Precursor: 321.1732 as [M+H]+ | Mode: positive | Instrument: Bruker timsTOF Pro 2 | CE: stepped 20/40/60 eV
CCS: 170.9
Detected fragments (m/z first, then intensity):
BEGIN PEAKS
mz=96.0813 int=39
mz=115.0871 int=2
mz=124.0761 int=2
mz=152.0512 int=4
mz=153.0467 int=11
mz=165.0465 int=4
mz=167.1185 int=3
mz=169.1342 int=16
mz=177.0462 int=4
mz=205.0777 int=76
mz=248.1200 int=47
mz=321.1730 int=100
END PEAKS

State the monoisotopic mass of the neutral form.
320.1649
What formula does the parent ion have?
C16H22FN4O2+
Main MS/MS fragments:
248.1200 C13H15FN3O+; 205.0777 C11H10FN2O+; 177.0462 C9H6FN2O+; 169.1342 C9H17N2O+; 167.1185 C9H15N2O+; 165.0465 C8H6FN2O+; 153.0467 C7H6FN2O+; 96.0813 C6H10N+
Composition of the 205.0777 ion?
C11H10FN2O+
Neutral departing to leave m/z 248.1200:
C3H7NO
Elemental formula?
C16H21FN4O2
Please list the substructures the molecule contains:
amide, tertiary amine, aniline nitrogen, benzene ring, piperidine, aryl fluoride
Write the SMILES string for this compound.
c12cccc(F)c1nc(NC1CCN(CC(=O)N(C)C)CC1)o2
